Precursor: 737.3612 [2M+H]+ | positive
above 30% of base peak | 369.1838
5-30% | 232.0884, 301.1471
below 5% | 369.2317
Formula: C19H21FN6O
Smiles: N1(C(=O)c2nc(CCC)n(-c3ccccc3F)n2)CCC(n2cccn2)C1
Instrument: Bruker timsTOF Pro 2
Collision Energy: stepped 20/40/60 eV
Ccs: 268.7
